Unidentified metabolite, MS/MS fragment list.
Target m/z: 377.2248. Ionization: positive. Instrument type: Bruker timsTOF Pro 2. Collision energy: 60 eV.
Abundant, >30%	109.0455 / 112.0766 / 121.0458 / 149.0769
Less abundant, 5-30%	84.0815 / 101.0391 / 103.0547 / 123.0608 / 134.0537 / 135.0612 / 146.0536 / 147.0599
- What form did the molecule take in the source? [M+H]+
- Give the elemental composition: C21H29FN2O3
- Can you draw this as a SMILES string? CC(C)C(=O)N1CCC(C(=O)NC2(c3ccc(F)cc3)CCOCC2)CC1
